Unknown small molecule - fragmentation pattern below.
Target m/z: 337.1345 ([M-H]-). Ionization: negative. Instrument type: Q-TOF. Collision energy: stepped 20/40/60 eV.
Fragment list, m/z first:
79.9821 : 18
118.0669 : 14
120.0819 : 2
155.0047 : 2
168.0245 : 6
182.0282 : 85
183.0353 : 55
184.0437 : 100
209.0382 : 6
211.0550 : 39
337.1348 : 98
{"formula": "C15H22N4O3S", "smiles": "CC(NCc1nc(C(C)(C)C)no1)c1cccc(S(N)(=O)=O)c1", "name": "3-(1-{[(3-tert-butyl-1,2,4-oxadiazol-5-yl)methyl]amino}ethyl)benzene-1-sulfonamide"}
